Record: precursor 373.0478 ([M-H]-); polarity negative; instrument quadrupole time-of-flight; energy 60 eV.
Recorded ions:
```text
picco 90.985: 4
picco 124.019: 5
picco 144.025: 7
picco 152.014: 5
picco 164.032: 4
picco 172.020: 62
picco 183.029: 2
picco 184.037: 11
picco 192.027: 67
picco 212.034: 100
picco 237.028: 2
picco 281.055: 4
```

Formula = C15H13F3N2O4S
Smiles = O=C(c1cc2cccc(C(F)(F)F)c2[nH]c1=O)N1CCS(=O)(=O)CC1
